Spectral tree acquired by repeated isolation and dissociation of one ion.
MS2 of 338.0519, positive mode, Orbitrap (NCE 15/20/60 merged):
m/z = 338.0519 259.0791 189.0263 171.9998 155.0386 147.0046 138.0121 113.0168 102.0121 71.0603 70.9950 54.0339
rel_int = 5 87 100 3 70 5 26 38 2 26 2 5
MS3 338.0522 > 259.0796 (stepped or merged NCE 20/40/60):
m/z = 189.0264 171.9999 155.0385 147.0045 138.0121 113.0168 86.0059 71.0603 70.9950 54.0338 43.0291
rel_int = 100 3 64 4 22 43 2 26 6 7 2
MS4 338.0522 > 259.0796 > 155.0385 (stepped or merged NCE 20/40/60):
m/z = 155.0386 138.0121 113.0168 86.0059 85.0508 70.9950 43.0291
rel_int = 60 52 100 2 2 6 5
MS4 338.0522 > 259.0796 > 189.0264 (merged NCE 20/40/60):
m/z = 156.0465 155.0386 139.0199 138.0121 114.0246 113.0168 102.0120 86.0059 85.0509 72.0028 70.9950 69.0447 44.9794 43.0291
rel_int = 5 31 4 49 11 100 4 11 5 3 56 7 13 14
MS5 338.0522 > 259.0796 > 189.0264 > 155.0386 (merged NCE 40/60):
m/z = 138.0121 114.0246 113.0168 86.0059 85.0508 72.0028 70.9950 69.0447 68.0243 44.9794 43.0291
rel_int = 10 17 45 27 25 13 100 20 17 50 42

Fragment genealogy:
C8H16N7O2S3+ -(HNO2S)-> C8H15N6S2+ -(C3H8N2S)-> C5H7N4S+
C8H16N7O2S3+ -(HNO2S)-> C8H15N6S2+ -(C3H6N2)-> C5H9N4S2+ -(H2S)-> C5H7N4S+
adduct: [M+H]+
formula: C8H15N7O2S3
class: Thiazoles
smiles: NC(N)=Nc1nc(CSCCC(N)=NS(N)(=O)=O)cs1
name: famotidine
